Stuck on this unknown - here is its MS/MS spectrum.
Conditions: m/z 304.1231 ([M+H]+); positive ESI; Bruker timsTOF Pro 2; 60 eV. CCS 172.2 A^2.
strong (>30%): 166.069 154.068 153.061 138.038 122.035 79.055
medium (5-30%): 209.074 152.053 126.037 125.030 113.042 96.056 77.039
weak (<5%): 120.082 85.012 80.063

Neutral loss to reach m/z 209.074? C4H5N3. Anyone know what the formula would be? C14H17N5OS. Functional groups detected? urea, thiazole. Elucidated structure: O=C(NCCc1nc2c(s1)CCCC2)Nc1cccnn1.
